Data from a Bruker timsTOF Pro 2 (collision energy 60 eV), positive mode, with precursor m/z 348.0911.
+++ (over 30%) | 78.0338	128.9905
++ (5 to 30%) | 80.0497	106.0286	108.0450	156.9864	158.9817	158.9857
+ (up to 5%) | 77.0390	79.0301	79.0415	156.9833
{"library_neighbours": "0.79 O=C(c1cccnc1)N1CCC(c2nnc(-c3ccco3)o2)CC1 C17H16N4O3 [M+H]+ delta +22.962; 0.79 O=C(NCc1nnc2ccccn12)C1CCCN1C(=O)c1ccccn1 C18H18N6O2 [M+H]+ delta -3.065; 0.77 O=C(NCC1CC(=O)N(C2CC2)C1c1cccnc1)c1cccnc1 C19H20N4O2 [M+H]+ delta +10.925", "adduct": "[M+H]+", "candidate_formulas": "C17H15ClFN3O2 (+0.4 ppm), C15H19F2NO2S2 (+3.7 ppm), C10H20ClF2N5S2 (+6.2 ppm); 82 CHNOPSFCl formulas within 10 ppm", "formula": "C17H15ClFN3O2", "fragments": "156.9864 C7H3ClFO+; 128.9905 C6H3ClF+; 78.0338 C5H4N+", "smiles": "O=C(c1cccnc1)N1CCN(C(=O)c2ccc(Cl)c(F)c2)CC1"}
